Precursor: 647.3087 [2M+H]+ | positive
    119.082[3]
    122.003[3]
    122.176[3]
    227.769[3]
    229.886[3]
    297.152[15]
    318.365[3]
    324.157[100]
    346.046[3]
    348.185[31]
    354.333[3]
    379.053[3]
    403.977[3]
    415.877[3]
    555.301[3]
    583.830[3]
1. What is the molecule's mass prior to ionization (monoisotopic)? 323.1495
2. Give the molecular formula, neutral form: C16H17N7O
3. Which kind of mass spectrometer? Bruker timsTOF Pro 2
4. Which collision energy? stepped 20/40/60 eV
5. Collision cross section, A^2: 239.9
